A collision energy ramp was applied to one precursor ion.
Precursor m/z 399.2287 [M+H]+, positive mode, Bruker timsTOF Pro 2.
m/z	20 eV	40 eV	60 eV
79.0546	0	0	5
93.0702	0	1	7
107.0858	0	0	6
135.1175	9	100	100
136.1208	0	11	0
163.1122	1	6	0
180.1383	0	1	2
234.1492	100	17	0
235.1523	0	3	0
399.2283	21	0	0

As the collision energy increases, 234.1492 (C14H20NO2+) gives way to 135.1175 (C10H15+) as the dominant ion.
Question: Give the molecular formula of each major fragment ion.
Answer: 234.1492 C14H20NO2+; 135.1175 C10H15+
Question: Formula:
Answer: C23H30N2O4
Question: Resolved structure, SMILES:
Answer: COC(=O)c1ccc(C)c(NC(=O)CCNC(=O)C23CC4CC(CC(C4)C2)C3)c1
